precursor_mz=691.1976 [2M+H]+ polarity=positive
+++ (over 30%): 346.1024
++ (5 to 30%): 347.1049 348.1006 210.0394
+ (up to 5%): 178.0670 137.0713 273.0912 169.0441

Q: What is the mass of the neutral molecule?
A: 345.0947
Q: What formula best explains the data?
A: C17H16FN3O2S
Q: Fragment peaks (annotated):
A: 137.0713 C7H9N2O+
Q: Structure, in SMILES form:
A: O=C1C(Sc2nc(=O)ccn2C2CC2)CCN1c1ccccc1F
Q: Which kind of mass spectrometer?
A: Bruker timsTOF Pro 2
Q: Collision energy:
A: stepped 20/40/60 eV
Q: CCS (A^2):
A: 240.5
